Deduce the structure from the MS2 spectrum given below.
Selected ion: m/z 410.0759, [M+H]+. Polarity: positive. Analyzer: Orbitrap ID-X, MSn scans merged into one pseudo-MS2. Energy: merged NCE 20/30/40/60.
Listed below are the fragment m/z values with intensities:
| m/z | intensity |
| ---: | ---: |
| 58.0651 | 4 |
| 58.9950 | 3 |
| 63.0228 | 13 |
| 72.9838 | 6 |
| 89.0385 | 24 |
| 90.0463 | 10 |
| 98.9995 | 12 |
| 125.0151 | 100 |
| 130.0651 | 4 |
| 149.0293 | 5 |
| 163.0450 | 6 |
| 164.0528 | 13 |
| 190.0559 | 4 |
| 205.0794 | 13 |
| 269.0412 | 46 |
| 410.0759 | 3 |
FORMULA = C18H20ClN3O2S2
NAME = N-[(4-CHLOROPHENYL)METHYL]-4-(3,4-DIMETHYL-1H-PYRAZOL-5-YL)-2,5-DIMETHYLTHIOPHENE-3-SULFONAMIDE
SMILES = Cc1[nH]nc(-c2c(C)sc(C)c2S(=O)(=O)NCc2ccc(Cl)cc2)c1C
